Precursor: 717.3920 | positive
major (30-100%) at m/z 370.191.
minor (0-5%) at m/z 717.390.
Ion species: [2M+Na]+
What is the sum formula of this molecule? C19H26FN3O2
MS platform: Bruker timsTOF Pro 2
Energy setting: 20 eV
CCS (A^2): 256.7
